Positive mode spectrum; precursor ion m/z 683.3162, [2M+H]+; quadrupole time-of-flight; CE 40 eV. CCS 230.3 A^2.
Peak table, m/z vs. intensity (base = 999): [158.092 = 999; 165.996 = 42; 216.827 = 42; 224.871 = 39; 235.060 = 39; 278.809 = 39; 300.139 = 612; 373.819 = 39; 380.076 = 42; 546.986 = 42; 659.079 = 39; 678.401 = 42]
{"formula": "C16H21F2N3O3", "smiles": "C(=O)(NC(CC)c1ccccc1OC(F)F)N1CCN(C)C(=O)C1"}
